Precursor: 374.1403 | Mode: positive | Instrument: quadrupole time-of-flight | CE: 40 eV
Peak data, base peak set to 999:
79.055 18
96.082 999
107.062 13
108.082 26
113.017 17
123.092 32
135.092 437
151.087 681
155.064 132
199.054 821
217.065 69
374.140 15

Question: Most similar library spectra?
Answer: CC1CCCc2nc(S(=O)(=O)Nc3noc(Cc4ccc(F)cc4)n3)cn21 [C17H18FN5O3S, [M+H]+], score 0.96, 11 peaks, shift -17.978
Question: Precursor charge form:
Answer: [M+H]+
Question: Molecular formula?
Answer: C16H19N7O2S
Question: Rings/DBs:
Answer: 11
Question: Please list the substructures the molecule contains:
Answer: sulfonamide, pyridine, imidazole
Question: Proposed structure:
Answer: CC1CCCc2nc(S(=O)(=O)Nc3ncn(Cc4ccncc4)n3)cn21
